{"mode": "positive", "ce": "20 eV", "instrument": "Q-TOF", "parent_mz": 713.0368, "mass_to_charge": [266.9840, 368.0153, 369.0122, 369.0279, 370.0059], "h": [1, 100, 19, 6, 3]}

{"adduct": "[2M+Na]+", "formula": "C15H11N3O3S2", "rdbe": "12"}
